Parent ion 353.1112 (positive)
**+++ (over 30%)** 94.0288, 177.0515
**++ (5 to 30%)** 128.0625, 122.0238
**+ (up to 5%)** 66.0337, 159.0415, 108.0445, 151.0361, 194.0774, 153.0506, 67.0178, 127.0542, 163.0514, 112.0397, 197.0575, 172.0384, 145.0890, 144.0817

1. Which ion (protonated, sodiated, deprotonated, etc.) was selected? [M+H]+
2. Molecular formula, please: C17H15F3N2O3
3. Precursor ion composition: C17H16F3N2O3+
4. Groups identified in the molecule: amide, alcohol, benzene ring, pyridine, pyrrolidine, trifluoromethyl
5. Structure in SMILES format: O=C(c1ncccc1O)N1CC(O)CC1c1ccc(C(F)(F)F)cc1
6. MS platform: Bruker timsTOF Pro 2
7. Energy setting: 60 eV
8. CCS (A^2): 174.4
